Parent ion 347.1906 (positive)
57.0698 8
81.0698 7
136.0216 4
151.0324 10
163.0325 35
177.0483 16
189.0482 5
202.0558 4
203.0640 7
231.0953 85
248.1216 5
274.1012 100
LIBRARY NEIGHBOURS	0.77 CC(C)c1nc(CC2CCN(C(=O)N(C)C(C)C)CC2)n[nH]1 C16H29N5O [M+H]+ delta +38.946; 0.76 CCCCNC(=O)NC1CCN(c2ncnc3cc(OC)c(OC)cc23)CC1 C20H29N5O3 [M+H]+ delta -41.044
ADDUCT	[M+H]+
NEUTRAL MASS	346.1827
FORMULA	C18H26N4OS
SMILES	CC(C)(C)NC(=O)NCC1CCN(c2nc3ccccc3s2)CC1
INSTRUMENT	Orbitrap ID-X
COLLISION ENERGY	NCE 60%
